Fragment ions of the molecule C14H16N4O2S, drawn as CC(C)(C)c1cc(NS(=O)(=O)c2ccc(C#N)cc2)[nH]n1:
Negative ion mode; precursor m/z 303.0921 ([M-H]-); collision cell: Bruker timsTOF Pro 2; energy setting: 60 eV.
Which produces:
strong (>30%): 102.0344 [C7H4N-] 118.0293
medium (5-30%): 138.1033 [C7H12N3-] 223.0985
weak (<5%): 90.0341 [C6H4N-] 165.9964 [C7H4NO2S-]
